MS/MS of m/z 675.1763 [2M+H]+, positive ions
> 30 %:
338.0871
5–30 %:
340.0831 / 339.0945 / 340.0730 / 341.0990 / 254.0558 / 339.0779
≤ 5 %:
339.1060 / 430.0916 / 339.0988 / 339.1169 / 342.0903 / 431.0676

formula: C15H16ClN3O4
fragments: 254.0558 C13H8N3O3+
smiles: Cc1nnc(C2COCCN2C(=O)COc2cccc(Cl)c2)o1
instrument: Bruker timsTOF Pro 2
collision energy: 20 eV
ccs: 241.2
